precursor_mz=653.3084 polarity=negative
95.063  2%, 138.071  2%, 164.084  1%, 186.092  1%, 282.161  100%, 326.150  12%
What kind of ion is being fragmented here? [2M-H]-
Neutral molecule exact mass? 327.1583
Top-ranked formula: C18H21N3O3
Best-matching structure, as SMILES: CCc1cc(C(=O)N2CCC(c3ccccc3C(=O)O)CC2)n[nH]1
MS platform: Bruker timsTOF Pro 2
Energy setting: 60 eV
Collision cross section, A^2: 256.3
